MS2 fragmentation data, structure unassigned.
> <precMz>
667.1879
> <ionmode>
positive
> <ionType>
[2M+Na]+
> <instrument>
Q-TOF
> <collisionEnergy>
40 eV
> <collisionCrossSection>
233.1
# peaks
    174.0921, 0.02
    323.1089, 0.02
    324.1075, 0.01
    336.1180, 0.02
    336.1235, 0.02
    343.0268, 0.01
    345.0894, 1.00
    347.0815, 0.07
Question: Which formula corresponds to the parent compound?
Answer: C15H18N2O4S
Question: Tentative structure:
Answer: Cc1cc(C(=O)NCCc2ccc(S(N)(=O)=O)cc2)c(C)o1
